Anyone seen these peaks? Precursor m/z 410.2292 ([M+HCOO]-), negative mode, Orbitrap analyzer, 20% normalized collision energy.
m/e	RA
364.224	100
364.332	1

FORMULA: C19H31N3O4
SMILES: CC1CC(C)(C)CC2(C1)NC(=O)N(CC(=O)NC(C)(CO)C1CC1)C2=O
